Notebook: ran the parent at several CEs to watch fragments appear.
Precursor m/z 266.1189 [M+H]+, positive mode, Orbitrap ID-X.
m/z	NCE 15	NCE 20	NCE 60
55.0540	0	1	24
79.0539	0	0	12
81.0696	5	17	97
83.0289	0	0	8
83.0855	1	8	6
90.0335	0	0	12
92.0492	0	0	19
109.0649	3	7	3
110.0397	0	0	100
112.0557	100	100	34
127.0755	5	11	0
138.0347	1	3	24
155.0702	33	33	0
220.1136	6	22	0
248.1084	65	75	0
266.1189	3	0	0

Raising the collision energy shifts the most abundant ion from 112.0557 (C6H7FN+) to 110.0397 (C6H5FN+).
FRAGMENTS	248.1084 C14H15FNO2+, 220.1136 C13H15FNO+, 155.0702 C8H11O3+, 138.0347 C7H5FNO+, 127.0755 C7H11O2+, 112.0557 C6H7FN+, 110.0397 C6H5FN+, 92.0492 C6H6N+
FORMULA	C14H16FNO3
SMILES	O=C(O)C1CCCCC1C(=O)Nc1ccccc1F
